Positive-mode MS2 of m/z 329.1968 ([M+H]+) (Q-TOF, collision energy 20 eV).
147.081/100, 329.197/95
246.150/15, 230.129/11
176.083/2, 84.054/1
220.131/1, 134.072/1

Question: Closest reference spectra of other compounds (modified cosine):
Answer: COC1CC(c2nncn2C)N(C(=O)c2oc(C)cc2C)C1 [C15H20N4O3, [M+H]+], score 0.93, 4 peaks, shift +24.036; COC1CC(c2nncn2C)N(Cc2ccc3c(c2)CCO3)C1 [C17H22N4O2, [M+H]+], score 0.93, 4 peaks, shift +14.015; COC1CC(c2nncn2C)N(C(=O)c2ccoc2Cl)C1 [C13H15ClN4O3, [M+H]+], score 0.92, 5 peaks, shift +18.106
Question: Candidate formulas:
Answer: C10H28N6O4S (+0.8 ppm), C18H24N4O2 (-1.2 ppm), C13H25ClN8 (+1.4 ppm), C9H26FN8O2P (-1.6 ppm), C18H29FO2S (+7.0 ppm); 29 CHNOPSFCl formulas within 10 ppm
Question: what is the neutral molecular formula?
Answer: C18H24N4O2
Question: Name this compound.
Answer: 3-[(2S,4R)-4-methoxy-1-[4-(propan-2-yl)benzoyl]pyrrolidin-2-yl]-4-methyl-4H-1,2,4-triazole
Question: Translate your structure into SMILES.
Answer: COC1CC(c2nncn2C)N(C(=O)c2ccc(C(C)C)cc2)C1
